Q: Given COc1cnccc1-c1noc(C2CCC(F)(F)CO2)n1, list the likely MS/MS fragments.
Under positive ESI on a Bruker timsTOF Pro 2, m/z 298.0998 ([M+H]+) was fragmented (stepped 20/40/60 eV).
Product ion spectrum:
Mass      rel. int.
===================
298.1003  1.00
135.0559  0.60
151.0508  0.11
92.0371   0.10
120.0447  0.10
80.0496   0.09
121.0417  0.09
107.0607  0.08
120.0322  0.07
108.0446  0.04
150.0665  0.04
